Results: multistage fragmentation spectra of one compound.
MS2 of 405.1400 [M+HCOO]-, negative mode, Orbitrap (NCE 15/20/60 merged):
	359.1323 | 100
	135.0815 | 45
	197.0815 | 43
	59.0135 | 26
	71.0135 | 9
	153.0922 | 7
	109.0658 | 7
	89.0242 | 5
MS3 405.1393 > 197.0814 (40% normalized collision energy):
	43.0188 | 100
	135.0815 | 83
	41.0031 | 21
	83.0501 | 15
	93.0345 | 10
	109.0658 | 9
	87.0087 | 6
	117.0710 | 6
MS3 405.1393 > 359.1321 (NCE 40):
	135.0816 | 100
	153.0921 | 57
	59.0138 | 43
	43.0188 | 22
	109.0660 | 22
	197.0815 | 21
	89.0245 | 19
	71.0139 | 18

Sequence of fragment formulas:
C17H25O11- -(C7H12O7)-> C10H13O4-
C17H25O11- -(CH2O2)-> C16H23O9-
Question: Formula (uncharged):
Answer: C16H24O9
Question: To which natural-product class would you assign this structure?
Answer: Terpenoids / Monoterpenoids
Question: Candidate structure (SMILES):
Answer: CC1CCC2C(C(=O)O)=COC(OC3OC(CO)C(O)C(O)C3O)C12
Question: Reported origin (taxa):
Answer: Argylia radiata, Nepeta cataria, Pedicularis verticillata, among others
